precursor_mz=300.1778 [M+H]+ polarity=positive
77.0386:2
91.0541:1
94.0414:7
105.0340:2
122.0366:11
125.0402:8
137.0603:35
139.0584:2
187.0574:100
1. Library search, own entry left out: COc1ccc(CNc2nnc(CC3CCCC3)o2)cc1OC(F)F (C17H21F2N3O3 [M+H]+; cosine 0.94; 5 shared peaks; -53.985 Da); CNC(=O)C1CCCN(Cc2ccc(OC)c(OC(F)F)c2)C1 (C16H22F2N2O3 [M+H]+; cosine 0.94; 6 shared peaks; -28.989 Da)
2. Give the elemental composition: C16H23F2NO2
3. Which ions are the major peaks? 187.0574 C9H9F2O2+, 137.0603 C8H9O2+, 125.0402 C7H6FO+, 122.0366 C7H6O2+, 94.0414 C6H6O+
4. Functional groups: methoxy, secondary amine, benzene ring
5. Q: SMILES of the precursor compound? COc1ccc(CNCC2CCCCC2)cc1OC(F)F
6. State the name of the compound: (cyclohexylmethyl)({[3-(difluoromethoxy)-4-methoxyphenyl]methyl})amine
7. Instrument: Bruker timsTOF Pro 2
8. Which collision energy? 20/40/60 eV combined
9. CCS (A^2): 175.6
